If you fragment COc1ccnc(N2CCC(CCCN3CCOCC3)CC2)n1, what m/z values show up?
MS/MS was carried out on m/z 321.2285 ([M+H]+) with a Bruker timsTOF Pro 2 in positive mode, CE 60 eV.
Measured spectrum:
70.028 (7), 81.069 (8), 95.063 (9), 108.043 (7), 108.059 (8), 109.040 (100), 127.062 (7), 138.067 (71), 150.067 (10), 152.084 (15), 178.096 (17), 234.161 (14)
